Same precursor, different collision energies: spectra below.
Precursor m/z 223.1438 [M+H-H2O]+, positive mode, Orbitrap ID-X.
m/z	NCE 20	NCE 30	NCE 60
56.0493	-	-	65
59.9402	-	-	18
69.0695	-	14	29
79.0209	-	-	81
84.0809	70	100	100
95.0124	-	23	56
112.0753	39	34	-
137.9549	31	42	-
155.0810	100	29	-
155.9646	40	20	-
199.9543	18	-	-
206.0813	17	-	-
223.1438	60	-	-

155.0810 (C7H11N2O2+) rules the low-energy spectrum, and 84.0809 (C5H10N+) rules the high-energy one.
fragments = 155.0810 C7H11N2O2+; 112.0753 C6H10NO+; 95.0124 C5H3O2+; 84.0809 C5H10N+; 69.0695 C5H9+; 56.0493 C3H6N+
formula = C12H20N2O3
smiles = O=C(O)C1CCCN(C(=O)NC2CCCC2)C1
